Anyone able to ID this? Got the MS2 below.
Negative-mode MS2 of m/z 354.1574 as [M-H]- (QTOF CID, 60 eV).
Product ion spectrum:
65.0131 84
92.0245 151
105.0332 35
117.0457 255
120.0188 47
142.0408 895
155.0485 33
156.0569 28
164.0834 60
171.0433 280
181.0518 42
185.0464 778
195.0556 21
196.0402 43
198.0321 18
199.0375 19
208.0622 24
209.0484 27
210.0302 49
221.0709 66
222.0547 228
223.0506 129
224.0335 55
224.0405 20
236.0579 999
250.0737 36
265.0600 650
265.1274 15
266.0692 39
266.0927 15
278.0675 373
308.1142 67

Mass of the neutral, [M-H]- basis: 354.1574 + 1.0073 = 355.1647 Da
We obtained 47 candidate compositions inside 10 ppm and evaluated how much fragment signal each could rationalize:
C18H21N5O3 +0.7 ppm, 93%
C12H22N9O2P +3.6 ppm, 79%
C16H26N3O4P -4.0 ppm, 77%
C18H21F4N3 -7.0 ppm, 77%
C18H26FNO3S +8.3 ppm, 78%
Record: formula C18H21N5O3; mass accuracy +0.7 ppm; RDBE 11; chosen by fragment support.
Explained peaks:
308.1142 C16H14N5O2-, loss of ethanol (C2H6O)
278.0675 C14H8N5O2-, loss of C4H12O
266.0692 C13H8N5O2-, loss of C5H12O
250.0737 C13H8N5O-, loss of C5H12O2
236.0579 C12H6N5O-, loss of C6H14O2
164.0834 C8H10N3O-, loss of C10H10N2O2
142.0408 C8H4N3-, loss of C10H16N2O3
117.0457 C7H5N2-, loss of C11H15N3O3
These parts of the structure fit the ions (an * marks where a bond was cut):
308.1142 *C(=O)c1[nH]c(CCCC)nc1NC(=O)c1ccc2nccn2c1
278.0675 *CCc1nc(NC(=O)c2ccc3nccn3c2)c(C(*)=O)[nH]1
266.0692 *Cc1nc(NC(=O)c2ccc3nccn3c2)c(C(*)=O)[nH]1
250.0737 *CCc1nc(NC(=O)c2ccc3nccn3c2)c(*)[nH]1
Formula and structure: C18H21N5O3; CCCCc1nc(NC(=O)c2ccc3nccn3c2)c(C(=O)OCC)[nH]1
